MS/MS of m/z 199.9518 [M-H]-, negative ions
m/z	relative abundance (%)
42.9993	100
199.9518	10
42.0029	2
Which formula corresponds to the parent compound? C5H5BBrNO2. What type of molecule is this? Pyridines and derivatives / Halopyridines. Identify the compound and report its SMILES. OB(O)c1ccc(Br)nc1. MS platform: Orbitrap ID-X. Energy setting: NCE 20%.
